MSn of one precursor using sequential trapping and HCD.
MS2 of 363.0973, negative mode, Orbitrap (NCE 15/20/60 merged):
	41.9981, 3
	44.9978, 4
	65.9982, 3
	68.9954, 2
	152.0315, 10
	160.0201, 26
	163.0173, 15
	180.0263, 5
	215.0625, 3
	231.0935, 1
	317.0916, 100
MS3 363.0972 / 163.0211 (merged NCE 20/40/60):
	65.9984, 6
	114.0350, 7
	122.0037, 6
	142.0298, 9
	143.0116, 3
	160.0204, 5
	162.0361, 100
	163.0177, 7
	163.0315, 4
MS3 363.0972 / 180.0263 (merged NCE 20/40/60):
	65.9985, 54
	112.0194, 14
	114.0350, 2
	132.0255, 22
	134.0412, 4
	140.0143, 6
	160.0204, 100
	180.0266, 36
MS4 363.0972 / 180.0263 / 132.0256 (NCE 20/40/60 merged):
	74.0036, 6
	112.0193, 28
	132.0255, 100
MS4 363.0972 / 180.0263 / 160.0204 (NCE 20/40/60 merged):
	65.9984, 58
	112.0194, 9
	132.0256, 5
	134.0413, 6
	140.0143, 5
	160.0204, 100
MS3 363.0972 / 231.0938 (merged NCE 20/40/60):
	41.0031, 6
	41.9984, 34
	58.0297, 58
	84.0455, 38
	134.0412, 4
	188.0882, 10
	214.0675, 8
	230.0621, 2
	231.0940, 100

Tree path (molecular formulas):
C15H15F4N2O4-, minus C6H11F2NO3 gives C9H4F2NO-, minus CHFO gives C8H3FN-
C15H15F4N2O4-, minus C6H11F2NO3 gives C9H4F2NO-, minus FH gives C9H3FNO-
C15H15F4N2O4-, minus C2H3F3O3 gives C13H12FN2O-
{"adduct": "[M+HCOO]-", "formula": "C14H14F4N2O2", "smiles": "O=C1CCCC(C(=O)NCc2ccc(F)cc2C(F)(F)F)N1"}
